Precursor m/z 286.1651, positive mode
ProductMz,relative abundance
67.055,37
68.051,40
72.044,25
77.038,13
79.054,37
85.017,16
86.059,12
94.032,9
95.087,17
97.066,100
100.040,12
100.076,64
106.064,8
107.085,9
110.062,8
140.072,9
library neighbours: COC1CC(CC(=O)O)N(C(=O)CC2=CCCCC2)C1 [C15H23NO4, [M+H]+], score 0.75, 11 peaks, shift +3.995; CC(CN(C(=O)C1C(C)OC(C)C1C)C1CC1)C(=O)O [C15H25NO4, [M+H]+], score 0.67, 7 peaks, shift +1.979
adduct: [M+H]+
formula: C14H23NO5
fragments: 100.076 C5H10NO+, 97.066 C6H9O+, 68.051 C4H6N+
rdbe: 4
smiles: COC1(C(=O)O)CCN(C(=O)C2C(C)OC(C)C2C)C1
instrument: Bruker timsTOF Pro 2
collision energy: 60 eV
ccs: 163.2
